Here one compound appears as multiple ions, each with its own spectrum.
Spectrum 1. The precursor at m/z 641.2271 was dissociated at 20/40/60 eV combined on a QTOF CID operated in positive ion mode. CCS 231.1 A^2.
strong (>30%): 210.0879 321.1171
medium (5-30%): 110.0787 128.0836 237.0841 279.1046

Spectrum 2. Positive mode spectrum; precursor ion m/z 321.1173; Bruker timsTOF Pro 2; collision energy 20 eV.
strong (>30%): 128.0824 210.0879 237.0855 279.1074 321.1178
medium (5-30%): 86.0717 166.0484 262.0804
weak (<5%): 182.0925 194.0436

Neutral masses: 320.1099 from 641.2271 as [2M+H]+; 320.1100 from 321.1173 as [M+H]+.
1. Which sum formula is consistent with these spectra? C12H15F3N4O3
2. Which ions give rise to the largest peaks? from the [M+H]+ precursor, 279.1074 C10H14F3N4O2+, 237.0855 C9H12F3N2O2+, 210.0879 C9H12N3O3+, 166.0484 C6H7F3NO+, 128.0824 C5H10N3O+
3. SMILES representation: C1C(C(=O)N(C)Cc2noc(C)n2)CC(=O)N1CC(F)(F)F
